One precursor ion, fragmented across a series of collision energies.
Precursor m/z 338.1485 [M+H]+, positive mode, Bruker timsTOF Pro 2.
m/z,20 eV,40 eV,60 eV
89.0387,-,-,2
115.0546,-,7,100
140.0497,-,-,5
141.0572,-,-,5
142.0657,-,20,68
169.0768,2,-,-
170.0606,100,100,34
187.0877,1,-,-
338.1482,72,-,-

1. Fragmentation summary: 170.0606 C11H8NO+; 142.0657 C10H8N+
2. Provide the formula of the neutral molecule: C17H18F3N3O
3. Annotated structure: Cc1ccc2cccc(C(=O)N3CC(N)CCC3C(F)(F)F)c2n1
